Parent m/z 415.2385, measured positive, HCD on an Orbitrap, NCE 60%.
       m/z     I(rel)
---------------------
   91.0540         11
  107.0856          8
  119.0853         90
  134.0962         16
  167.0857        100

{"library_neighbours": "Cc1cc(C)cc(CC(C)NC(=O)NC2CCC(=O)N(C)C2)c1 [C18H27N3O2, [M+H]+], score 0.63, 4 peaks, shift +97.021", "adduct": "[M+H]+", "formula": "C27H30N2O2", "precursor_ion": "C27H31N2O2+"}
